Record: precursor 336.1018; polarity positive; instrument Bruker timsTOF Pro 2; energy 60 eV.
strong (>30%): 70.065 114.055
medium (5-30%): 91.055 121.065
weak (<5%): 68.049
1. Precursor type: [M+H]+
2. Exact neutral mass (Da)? 335.0940
3. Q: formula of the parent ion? C15H18N3O4S+
4. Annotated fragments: 121.065 C8H9O+; 114.055 C5H8NO2+; 91.055 C7H7+; 70.065 C4H8N+; 68.049 C4H6N+
5. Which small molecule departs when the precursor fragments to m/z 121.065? C7H9N3O3S
6. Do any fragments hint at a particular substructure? 91.055 = benzyl/tropylium
7. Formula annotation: C15H17N3O4S
8. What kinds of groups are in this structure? methoxy, carbamate, thioether, benzene ring
9. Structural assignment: COc1cccc(Cc2nnc(SCCN3CCOC3=O)o2)c1
